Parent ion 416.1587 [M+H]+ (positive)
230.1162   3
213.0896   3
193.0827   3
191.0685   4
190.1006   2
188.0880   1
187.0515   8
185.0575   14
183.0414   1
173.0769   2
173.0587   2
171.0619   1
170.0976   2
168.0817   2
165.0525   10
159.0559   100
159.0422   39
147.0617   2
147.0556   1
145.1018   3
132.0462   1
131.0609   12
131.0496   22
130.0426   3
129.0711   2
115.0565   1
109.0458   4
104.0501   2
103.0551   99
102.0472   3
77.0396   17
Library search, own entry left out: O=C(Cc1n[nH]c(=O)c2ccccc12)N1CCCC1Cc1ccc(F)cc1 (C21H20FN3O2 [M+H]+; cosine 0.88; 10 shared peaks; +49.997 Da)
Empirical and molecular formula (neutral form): C22H20F3N3O2
Assigned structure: C1CCC(c2cccc(C(F)(F)F)c2)CN1C(=O)Cc1n[nH]c(=O)c2ccccc12
Which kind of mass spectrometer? Bruker timsTOF Pro 2
Which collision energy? 60 eV
Collision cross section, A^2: 275.3
